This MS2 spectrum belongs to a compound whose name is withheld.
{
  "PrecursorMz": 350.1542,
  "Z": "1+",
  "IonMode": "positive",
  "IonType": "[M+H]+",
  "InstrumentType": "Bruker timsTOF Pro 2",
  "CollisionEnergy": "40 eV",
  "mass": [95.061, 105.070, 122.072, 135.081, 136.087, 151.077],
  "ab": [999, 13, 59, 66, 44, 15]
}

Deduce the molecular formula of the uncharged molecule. C17H23N3O3S. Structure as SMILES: COc1cc(C)c(S(=O)(=O)N(Cc2nccn2C)C2CC2)cc1C. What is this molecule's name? N-cyclopropyl-4-methoxy-2,5-dimethyl-N-[(1-methyl-1H-imidazol-2-yl)methyl]benzene-1-sulfonamide.
